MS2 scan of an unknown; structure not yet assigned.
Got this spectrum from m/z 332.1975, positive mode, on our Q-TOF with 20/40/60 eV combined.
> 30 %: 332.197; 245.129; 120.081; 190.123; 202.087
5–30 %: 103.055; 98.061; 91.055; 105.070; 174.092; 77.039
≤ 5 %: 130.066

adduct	[M+H]+
formula	C18H25N3O3
smiles	CN1CC(C(=O)NC(CN2CCOCC2)c2ccccc2)CC1=O
